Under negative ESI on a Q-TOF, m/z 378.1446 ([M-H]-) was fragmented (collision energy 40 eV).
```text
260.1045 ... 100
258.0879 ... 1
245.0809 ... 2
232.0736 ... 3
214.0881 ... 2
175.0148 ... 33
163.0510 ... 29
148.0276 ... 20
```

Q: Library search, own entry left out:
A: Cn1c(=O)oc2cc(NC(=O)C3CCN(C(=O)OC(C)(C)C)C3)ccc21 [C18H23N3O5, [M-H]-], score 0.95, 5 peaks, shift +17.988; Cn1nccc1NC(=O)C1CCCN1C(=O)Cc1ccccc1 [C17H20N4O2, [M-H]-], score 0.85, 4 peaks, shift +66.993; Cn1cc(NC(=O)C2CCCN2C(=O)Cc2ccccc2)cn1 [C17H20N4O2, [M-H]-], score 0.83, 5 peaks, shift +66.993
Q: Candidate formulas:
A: C21H21N3O4 (-3.5 ppm), C20H26ClNO4 (-8.3 ppm), C16H29NO5S2 (+8.3 ppm); 94 CHNOPSFCl formulas within 10 ppm
Q: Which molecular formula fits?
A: C21H21N3O4
Q: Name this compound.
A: N-(3-methyl-2-oxo-2,3-dihydro-1,3-benzoxazol-6-yl)-1-(2-phenylacetyl)pyrrolidine-2-carboxamide
Q: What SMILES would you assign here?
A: N(C(=O)C1CCCN1C(=O)Cc1ccccc1)c1ccc2c(c1)oc(=O)n2C
